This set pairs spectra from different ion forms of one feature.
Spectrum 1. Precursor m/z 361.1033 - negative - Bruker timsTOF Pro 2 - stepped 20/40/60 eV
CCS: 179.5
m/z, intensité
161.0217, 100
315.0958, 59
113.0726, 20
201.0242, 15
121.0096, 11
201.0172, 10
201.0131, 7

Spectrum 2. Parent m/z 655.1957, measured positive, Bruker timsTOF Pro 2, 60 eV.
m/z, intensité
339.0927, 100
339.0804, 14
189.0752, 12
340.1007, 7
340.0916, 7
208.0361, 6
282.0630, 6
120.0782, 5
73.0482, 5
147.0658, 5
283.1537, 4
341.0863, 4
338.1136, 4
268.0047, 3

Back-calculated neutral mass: 316.1051 from 361.1033 as [M+HCOO]-; 316.1032 from 655.1957 as [2M+Na]+.
1. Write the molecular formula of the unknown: C14H15F3N2O3
2. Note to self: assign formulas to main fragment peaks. from the [M+HCOO]- precursor, 315.0958 C14H14F3N2O3-, 201.0172 C9H4F3O2-, 161.0217 C7H4F3O-, 121.0096 C7H2FO-, 113.0726 C5H9N2O-
3. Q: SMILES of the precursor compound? NC(=O)C1CCN(C(=O)COc2ccc(C(F)(F)F)cc2)C1
4. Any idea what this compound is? 1-{2-[4-(trifluoromethyl)phenoxy]acetyl}pyrrolidine-3-carboxamide
